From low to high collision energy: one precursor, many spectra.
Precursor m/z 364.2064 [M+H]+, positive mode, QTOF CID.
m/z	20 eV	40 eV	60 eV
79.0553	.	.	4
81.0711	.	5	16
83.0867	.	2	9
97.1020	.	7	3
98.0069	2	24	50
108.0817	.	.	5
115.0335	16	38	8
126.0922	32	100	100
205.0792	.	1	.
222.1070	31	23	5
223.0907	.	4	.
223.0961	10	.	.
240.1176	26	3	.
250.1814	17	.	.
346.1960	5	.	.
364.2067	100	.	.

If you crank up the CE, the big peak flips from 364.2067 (C19H30N3O2S+) to 126.0922 (C7H12NO+).
Q: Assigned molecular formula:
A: C19H29N3O2S
Q: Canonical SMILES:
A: O=C(CC1CCCCC1)NC1CCC(C(=O)NCc2cscn2)CC1
Q: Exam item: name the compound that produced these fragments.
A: 4-(2-cyclohexylacetamido)-N-[(1,3-thiazol-4-yl)methyl]cyclohexane-1-carboxamide
